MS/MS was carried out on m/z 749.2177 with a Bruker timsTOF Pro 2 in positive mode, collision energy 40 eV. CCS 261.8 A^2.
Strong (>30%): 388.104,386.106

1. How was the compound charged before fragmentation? [2M+Na]+
2. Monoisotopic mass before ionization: 363.1150
3. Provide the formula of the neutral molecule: C18H19ClFN3O2
4. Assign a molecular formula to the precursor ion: C36H38Cl2F2N6NaO4+
